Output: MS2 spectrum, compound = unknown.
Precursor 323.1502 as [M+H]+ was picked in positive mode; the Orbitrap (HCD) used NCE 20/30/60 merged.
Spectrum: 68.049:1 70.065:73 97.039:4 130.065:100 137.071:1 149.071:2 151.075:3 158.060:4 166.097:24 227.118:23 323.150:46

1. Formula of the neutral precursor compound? C18H18N4O2
2. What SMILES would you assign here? O=C(Cc1c[nH]c2ccccc12)N1CCC(Oc2cnccn2)C1
